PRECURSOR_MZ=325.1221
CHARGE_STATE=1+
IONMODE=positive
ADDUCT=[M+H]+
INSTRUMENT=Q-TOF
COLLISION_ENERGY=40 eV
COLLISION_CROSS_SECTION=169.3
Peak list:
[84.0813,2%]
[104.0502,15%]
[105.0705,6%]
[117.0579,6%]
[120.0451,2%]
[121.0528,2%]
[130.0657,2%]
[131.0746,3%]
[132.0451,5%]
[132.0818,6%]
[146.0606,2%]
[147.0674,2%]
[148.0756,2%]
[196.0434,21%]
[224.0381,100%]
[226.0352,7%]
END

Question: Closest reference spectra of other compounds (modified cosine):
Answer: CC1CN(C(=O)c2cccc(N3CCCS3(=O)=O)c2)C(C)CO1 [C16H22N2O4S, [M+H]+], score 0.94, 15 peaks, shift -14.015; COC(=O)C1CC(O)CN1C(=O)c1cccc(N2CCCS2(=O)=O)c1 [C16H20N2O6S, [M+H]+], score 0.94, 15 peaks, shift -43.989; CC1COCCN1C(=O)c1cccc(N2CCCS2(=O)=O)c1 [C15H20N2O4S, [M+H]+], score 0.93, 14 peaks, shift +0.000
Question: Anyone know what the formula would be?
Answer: C15H20N2O4S
Question: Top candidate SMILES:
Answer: O=C(c1cccc(N2CCCS2(=O)=O)c1)N1CCCC(O)C1
